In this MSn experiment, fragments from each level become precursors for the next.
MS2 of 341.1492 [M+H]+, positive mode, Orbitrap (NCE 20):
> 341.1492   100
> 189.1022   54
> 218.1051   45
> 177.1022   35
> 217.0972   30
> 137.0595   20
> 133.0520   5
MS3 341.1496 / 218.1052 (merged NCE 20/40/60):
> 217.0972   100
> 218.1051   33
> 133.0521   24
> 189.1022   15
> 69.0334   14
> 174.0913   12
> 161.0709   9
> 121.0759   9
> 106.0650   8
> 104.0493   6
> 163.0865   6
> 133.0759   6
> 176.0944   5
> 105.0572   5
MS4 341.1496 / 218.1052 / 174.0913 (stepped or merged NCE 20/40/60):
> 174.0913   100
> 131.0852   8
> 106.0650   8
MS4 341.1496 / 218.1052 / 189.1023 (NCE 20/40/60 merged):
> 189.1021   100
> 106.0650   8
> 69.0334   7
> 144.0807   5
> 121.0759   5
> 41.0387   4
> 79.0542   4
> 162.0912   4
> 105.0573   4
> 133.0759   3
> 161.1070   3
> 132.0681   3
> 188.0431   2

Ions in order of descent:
C19H21N2O4+, minus C7H7O2 gives C12H14N2O2+, minus CH2NO gives C11H12NO+
C19H21N2O4+, minus C7H7O2 gives C12H14N2O2+, minus CHO gives C11H13N2O+
formula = C19H20N2O4
smiles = COc1ccc(OCC(=O)Nc2ccc(N3CCCC3=O)cc2)cc1
